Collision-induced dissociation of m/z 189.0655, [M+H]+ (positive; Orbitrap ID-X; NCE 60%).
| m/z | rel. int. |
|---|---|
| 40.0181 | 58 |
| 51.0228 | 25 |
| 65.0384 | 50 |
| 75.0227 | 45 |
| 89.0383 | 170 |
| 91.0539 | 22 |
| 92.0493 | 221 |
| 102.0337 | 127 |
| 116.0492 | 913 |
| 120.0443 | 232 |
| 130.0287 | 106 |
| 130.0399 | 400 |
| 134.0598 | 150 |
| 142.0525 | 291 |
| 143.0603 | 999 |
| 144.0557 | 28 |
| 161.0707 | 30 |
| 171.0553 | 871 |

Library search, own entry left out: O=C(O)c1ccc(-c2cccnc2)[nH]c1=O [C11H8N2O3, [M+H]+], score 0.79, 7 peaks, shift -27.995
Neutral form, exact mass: 188.0586
Formula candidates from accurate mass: C7H12ClF3 (+1.4 ppm), C10H8N2O2 (-1.9 ppm), C5H9ClN6 (+2.7 ppm)
Best-fit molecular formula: C10H8N2O2
So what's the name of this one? 2-(1H-imidazol-2-yl)benzoic acid
Give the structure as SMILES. O=C(O)c1ccccc1-c1ncc[nH]1
